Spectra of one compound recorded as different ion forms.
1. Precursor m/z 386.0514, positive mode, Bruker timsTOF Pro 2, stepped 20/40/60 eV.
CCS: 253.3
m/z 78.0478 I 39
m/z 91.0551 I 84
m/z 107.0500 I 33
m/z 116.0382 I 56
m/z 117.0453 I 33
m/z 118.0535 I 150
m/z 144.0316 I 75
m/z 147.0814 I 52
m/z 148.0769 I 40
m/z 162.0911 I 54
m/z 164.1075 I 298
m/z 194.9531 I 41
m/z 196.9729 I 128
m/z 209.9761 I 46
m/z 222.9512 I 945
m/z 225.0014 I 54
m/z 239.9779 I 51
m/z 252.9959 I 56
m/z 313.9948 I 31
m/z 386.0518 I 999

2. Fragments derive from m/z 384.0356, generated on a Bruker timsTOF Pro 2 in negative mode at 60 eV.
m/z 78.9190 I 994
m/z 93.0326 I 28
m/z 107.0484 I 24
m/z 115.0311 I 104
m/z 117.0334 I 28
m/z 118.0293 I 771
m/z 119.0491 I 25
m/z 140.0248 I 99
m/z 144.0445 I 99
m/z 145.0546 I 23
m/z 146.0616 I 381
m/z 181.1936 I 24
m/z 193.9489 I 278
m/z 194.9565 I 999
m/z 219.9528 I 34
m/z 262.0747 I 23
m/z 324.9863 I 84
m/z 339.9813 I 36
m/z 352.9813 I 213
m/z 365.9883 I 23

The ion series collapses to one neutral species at 385.0441 from 386.0514 as [M+H]+, 385.0429 from 384.0356 as [M-H]-.
FORMULA: C18H16BrN3O2
FRAGMENTS: from the [M+H]+ precursor, 222.9512 C8H4BrN2O+, 196.9729 C7H6BrN2+, 164.1075 C10H14NO+, 118.0535 C7H6N2+, 91.0551 C7H7+
SMILES: COc1ccc(C2(NC(=O)c3c[nH]c4ncc(Br)cc34)CC2)cc1
